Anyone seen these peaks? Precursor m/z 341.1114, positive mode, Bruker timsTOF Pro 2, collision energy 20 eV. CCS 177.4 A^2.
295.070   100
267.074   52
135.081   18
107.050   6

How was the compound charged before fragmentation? [M+H]+. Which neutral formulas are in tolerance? C18H19ClF2O2 (-0.1 ppm), C17H19F2O3P (+0.4 ppm), C16H15F3N2O3 (+1.9 ppm), C11H21F5N2S2 (-7.4 ppm), C9H20F3N2O6P (+8.9 ppm); 87 CHNOPSFCl formulas within 10 ppm. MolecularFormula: C16H15F3N2O3. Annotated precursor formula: C16H16F3N2O3+. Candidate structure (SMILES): CCOC(C(=O)Nc1cc(C(F)(F)F)c[nH]c1=O)c1ccccc1.
